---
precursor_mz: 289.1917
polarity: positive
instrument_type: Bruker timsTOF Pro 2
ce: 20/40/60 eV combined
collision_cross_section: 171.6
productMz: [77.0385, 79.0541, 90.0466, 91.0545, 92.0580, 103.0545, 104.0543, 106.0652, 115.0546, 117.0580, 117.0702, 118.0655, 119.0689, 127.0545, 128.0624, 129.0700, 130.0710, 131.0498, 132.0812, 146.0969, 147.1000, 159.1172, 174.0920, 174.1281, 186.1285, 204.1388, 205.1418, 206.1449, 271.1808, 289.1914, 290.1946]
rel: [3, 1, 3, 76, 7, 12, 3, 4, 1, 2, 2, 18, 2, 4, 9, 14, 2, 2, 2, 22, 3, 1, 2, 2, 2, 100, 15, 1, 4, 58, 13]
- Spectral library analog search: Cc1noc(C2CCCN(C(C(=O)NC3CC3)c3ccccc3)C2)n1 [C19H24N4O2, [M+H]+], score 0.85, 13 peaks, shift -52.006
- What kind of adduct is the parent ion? [M+H]+
- So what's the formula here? C17H24N2O2
- Note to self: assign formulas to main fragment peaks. 204.1388 C13H18NO+; 146.0969 C10H12N+; 91.0545 C7H7+
- Report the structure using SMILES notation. CC(C)C1(O)CN(C(C(=O)NC2CC2)c2ccccc2)C1
